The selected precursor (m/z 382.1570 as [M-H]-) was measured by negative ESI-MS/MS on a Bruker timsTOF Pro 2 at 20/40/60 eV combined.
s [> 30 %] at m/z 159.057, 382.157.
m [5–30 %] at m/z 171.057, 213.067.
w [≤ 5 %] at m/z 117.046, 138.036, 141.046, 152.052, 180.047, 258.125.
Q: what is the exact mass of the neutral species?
383.1645
Annotate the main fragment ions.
213.067 C12H9N2O2-, 171.057 C10H7N2O-, 159.057 C9H7N2O-
Write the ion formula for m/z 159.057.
C9H7N2O-
To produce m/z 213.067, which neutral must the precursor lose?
C9H12FNO
Best-fit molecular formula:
C21H22FN3O3
IHD?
12
Which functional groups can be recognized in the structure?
amide; methoxy; benzene ring; pyrimidine; aryl fluoride
Identify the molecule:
N-[(3-fluoro-4-methoxyphenyl)methyl]-N-methyl-4-(4-oxo-3,4-dihydroquinazolin-2-yl)butanamide
Candidate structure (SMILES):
c1cc(CN(C)C(=O)CCCc2nc3ccccc3c(=O)[nH]2)cc(F)c1OC
